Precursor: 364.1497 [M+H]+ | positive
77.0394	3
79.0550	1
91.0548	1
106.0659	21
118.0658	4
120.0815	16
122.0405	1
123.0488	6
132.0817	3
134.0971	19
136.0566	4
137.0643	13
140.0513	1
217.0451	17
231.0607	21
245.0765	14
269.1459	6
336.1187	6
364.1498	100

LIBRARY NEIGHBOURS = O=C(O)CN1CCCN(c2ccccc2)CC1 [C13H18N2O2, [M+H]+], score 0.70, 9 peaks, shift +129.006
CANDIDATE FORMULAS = C18H22FN3O2S (+2.1 ppm), C10H18FN9O5 (+2.6 ppm), C10H26FN5O4S2 (+3.9 ppm); 86 CHNOPSFCl formulas within 10 ppm
FORMULA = C18H22FN3O2S
SMILES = CNS(=O)(=O)c1ccc(N2CCCN(c3ccccc3)CC2)c(F)c1
INSTRUMENT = Bruker timsTOF Pro 2
COLLISION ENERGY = 20/40/60 eV combined
CCS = 187.1
